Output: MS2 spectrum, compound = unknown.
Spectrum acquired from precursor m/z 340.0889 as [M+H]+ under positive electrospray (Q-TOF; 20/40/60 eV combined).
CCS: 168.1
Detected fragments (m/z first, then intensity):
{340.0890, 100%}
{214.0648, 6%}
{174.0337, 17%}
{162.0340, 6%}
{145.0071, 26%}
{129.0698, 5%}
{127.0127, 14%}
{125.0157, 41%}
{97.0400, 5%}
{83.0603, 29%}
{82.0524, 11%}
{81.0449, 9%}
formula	C15H18ClN3O2S
smiles	n1(C)nccc1S(=O)(=O)N1CCCC1Cc1ccccc1Cl
